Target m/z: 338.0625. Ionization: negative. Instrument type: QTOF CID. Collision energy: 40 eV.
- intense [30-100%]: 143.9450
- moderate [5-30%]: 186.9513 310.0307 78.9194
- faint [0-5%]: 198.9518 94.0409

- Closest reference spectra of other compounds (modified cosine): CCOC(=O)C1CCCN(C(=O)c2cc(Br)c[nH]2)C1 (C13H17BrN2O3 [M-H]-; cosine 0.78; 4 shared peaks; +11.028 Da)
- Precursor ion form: [M-H]-
- Molecular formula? C13H18BrN5O
- So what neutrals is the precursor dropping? C2H4 (ethylene) to 310.0307
- Peaks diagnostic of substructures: 78.9194 = bromide
- Report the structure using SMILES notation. CCn1cc(Br)cc1C(=O)NCC(C)c1nncn1C
- Known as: 4-bromo-1-ethyl-N-[2-(4-methyl-4H-1,2,4-triazol-3-yl)propyl]-1H-pyrrole-2-carboxamide
